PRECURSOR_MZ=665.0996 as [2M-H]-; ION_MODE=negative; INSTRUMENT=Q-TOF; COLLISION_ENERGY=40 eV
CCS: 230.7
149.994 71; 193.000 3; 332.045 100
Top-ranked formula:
C11H13F2N5OS2
Write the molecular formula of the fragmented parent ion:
C22H25F4N10O2S4-
Major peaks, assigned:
193.000 C4H3F2N4OS-, 149.994 C3H2F2N3S-
Substructures:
urea, thiazole
What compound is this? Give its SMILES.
Cc1cnc(C(C)CNC(=O)Nc2nnc(C(F)F)s2)s1
